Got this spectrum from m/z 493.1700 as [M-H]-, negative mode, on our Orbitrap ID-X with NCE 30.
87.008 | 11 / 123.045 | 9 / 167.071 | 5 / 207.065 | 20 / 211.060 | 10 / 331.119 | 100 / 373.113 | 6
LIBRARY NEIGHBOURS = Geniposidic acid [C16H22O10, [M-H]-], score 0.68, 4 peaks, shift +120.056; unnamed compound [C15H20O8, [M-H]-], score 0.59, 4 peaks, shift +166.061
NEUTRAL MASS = 494.1788
CANDIDATE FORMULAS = C31H27ClN2O2 (+2.4 ppm), C17H31Cl2F3N6O3 (-2.8 ppm), C24H30O11 (-3.1 ppm), C17H30N6O9S (-4.5 ppm); 180 CHNOPSFCl formulas within 5 ppm
FORMULA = C24H30O11
PRECURSOR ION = C24H29O11-
FRAGMENTS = 373.113 C16H21O10-, 331.119 C18H19O6-, 211.060 C10H11O5-, 207.065 C11H11O4-, 167.071 C9H11O3-, 123.045 C7H7O2-, 87.008 C3H3O3-
NEUTRAL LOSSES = C6H10O5 (an anhydrohexose) to 331.119
CLASS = Lipids and lipid-like molecules > Prenol lipids
NAME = Syringopicroside
SMILES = CC1C(=O)CC2C(C(=O)OCCc3ccc(O)cc3)=COC(OC3OC(CO)C(O)C(O)C3O)C12
MAIN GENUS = Syringa
